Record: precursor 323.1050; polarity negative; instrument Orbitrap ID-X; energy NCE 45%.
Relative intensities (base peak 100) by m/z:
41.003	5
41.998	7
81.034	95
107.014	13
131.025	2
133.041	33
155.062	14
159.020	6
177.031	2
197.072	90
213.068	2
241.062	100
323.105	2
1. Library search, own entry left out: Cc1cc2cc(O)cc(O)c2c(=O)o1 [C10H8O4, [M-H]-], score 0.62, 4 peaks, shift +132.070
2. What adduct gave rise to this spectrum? [M-H]-
3. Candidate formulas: C21H15F3 (-1.0 ppm), C11H16N8O2S (+1.8 ppm), C10H21ClN6O2S (-3.8 ppm), C18H16N2O4 (+3.9 ppm), C18H16F4O (-4.5 ppm); 31 CHNOPSFCl formulas within 5 ppm
4. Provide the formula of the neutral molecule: C18H16N2O4
5. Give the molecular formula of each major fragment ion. 241.062 C13H9N2O3-, 197.072 C12H9N2O-, 159.020 C8H3N2O2-, 155.062 C10H7N2-, 133.041 C7H5N2O-, 107.014 C6H3O2-, 81.034 C5H5O-, 41.998 CNO-
6. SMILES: Cc1ccc(C(=O)Nc2ccccc2NC(=O)c2ccc(C)o2)o1
